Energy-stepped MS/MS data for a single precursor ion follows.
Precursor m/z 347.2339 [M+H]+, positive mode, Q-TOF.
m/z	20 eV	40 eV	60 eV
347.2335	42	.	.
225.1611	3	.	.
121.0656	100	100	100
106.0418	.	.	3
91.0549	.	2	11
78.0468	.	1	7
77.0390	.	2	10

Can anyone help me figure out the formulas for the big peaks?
121.0656 C8H9O+, 91.0549 C7H7+
So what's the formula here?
C20H30N2O3
Proposed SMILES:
COc1ccc(CN2CCCN(C(=O)CC3CCCCO3)CC2)cc1
